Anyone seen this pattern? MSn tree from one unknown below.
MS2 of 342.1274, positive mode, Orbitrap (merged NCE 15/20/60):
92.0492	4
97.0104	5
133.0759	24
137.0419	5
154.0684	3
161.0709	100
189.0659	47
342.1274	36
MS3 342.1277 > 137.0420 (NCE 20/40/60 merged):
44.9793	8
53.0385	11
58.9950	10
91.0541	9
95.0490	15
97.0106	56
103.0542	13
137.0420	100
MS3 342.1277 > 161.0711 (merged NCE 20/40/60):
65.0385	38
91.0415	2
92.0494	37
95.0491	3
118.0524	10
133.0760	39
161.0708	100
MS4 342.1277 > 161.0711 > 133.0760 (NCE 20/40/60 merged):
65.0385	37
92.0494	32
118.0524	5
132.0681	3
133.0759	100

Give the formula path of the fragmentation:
C18H20N3O2S+ -(C10H11N3O2)-> C8H9S+
C18H20N3O2S+ -(C9H11NOS)-> C9H9N2O+ -(CO)-> C8H9N2+
Adduct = [M+H]+
Formula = C18H19N3O2S
Smiles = Cn1c(=O)n(CC(=O)N2CCCC2c2ccsc2)c2ccccc21
